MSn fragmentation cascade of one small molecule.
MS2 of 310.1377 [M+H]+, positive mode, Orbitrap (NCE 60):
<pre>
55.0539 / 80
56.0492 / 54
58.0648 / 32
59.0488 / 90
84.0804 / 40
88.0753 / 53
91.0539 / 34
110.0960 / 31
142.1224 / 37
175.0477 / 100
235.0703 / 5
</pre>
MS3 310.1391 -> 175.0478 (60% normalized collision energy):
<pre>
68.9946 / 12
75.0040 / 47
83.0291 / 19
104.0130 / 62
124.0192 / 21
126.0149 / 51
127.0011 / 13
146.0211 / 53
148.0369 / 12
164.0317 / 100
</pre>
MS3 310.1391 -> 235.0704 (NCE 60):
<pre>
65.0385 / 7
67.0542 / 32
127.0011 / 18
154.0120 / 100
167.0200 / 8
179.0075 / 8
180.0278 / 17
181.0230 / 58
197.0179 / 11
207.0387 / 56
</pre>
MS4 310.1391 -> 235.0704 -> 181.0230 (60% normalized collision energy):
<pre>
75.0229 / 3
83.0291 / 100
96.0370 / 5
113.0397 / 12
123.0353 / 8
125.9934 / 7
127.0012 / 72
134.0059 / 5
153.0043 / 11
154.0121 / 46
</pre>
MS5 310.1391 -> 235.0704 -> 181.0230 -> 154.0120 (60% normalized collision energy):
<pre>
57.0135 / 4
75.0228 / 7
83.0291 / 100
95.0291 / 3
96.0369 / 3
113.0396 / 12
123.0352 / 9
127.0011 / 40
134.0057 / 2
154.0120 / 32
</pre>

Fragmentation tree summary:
C15H21FN3OS+ -(C3H9NO)-> C12H12FN2S+ -(C4H6)-> C8H6FN2S+ -(CHN)-> C7H5FNS+
1. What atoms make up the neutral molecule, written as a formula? C15H20FN3OS
2. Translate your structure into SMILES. C1CN(CCOC)CCC1Nc1nc2cccc(F)c2s1
